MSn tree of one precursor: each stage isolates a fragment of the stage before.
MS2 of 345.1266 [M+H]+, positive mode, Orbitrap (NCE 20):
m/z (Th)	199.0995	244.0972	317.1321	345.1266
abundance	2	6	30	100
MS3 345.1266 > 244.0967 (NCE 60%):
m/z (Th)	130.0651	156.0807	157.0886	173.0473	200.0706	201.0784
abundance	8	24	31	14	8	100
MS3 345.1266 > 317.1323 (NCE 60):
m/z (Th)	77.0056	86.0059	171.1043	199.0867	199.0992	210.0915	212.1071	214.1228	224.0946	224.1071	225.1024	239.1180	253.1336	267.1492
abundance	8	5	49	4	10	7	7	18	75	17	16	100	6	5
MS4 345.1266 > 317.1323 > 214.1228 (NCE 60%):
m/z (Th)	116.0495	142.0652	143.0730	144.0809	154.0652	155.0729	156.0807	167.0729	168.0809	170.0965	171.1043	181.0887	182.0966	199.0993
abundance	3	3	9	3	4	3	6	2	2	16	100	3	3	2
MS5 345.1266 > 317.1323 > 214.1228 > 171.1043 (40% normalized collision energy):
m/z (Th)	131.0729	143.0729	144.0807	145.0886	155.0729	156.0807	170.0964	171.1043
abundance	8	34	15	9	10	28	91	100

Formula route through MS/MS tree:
C18H21N2O3S+ -(CO)-> C17H21N2O2S+
FORMULA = C18H20N2O3S
SMILES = COc1ccc2nc(C3CC3)cc(C(=O)N3CC[S+]([O-])CC3)c2c1
NAME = 4-(2-cyclopropyl-6-methoxyquinoline-4-carbonyl)-1lambda4-thiomorpholin-1-one
